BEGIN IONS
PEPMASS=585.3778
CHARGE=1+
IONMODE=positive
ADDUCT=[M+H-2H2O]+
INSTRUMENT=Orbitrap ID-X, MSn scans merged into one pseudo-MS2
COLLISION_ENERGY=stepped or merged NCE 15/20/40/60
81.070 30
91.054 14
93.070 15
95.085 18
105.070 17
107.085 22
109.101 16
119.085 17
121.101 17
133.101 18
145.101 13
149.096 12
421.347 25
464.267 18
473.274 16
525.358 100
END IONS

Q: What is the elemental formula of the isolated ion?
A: C35H53O7+
Q: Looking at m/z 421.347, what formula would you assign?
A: C30H45O+
Q: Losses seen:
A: C2H4O2 (acetic acid) to 525.358
Q: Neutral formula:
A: C35H56O9
Q: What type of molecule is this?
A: Lipids and lipid-like molecules > Prenol lipids > Triterpenoids
Q: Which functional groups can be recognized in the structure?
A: carboxylic acid, ester, alcohol, steroid-type tetracycle
Q: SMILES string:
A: CC(O)(CCC(O)C(=C)C)C1(O)CCC2(C)C1C(OC(C)=O)CC1C3(C)CCC(OC(=O)CC(=O)O)C(C)(C)C3CCC12C
Q: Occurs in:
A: Betula pendula
